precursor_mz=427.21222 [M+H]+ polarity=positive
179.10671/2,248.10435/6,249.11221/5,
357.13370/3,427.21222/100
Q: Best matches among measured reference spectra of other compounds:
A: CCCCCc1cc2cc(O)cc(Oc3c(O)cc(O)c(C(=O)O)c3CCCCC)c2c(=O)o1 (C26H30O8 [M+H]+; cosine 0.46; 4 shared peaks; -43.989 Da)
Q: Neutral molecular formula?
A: C25H30O6
Q: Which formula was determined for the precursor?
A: C25H31O6+
Q: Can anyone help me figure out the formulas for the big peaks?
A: 357.13370 C20H21O6+, 249.11221 C14H17O4+, 248.10435 C14H16O4+
Q: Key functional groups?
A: phenol, benzene ring
Q: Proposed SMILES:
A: CCCCCc1cc2cc(O)cc(Oc3c(O)cc(O)cc3CCCCC)c2c(=O)o1
Q: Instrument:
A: Orbitrap ID-X
Q: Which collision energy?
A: NCE 20%
